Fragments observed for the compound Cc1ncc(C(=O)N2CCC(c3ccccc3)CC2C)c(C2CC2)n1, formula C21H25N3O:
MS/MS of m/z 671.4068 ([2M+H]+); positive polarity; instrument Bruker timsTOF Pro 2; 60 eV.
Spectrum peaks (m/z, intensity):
336.2078	100 = C21H26N3O+;
174.1285	19 = C12H16N+;
163.0871	14 = C9H11N2O+;
122.0606	5 = C7H8NO+;
121.0769	4 = C7H9N2+;
161.0713	3 = C9H9N2O+;
135.0926	2 = C8H11N2+
